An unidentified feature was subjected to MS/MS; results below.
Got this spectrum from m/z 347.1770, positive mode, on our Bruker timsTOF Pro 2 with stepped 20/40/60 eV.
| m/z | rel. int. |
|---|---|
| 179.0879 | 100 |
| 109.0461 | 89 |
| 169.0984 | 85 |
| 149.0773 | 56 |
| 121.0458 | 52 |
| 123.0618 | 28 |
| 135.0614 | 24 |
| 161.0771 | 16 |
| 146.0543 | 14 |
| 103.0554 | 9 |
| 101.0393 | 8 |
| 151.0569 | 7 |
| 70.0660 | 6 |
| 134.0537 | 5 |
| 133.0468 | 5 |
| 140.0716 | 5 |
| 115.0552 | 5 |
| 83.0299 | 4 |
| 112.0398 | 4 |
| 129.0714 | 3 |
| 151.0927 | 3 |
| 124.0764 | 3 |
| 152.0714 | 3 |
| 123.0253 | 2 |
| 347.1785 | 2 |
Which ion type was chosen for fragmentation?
[M+H]+
Fragment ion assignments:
179.0879 C11H12FO+; 149.0773 C10H10F+; 109.0461 C7H6F+
Which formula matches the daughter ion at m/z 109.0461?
C7H6F+
Provide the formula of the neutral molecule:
C19H23FN2O3
Predicted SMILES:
O=C(NC1(c2ccc(F)cc2)CCOCC1)C1CC(=O)N(C2CC2)C1
